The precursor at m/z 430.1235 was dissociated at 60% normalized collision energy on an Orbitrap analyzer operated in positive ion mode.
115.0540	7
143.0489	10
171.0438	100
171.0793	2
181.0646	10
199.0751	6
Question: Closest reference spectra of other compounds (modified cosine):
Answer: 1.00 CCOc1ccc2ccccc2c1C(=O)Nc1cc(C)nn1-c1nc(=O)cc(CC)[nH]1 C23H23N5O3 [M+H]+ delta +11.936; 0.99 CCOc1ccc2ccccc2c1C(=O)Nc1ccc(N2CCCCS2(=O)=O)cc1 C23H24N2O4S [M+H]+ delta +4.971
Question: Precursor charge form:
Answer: [M+H]+
Question: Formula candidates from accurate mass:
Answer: C21H20FN3O4S (+0.9 ppm), C11H24ClF3N5O5P (+1.5 ppm), C23H21ClFNO4 (+4.4 ppm); 113 CHNOPSFCl formulas within 5 ppm
Question: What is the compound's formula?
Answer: C21H20FN3O4S
Question: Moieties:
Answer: amide; aniline nitrogen; sulfonamide; benzene ring; aryl fluoride
Question: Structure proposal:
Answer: CCOc1ccc2ccccc2c1C(=O)Nc1cc2c(cc1F)N(C)S(=O)(=O)N2C
